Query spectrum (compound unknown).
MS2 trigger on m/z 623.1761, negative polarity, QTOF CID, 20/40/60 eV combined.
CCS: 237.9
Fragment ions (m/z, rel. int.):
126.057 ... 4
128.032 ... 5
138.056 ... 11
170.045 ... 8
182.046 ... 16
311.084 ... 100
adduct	[2M-H]-
formula	C14H14F2N2O4
smiles	C1C(C(=O)NC(C)C(=O)O)CC(=O)N1c1ccc(F)cc1F
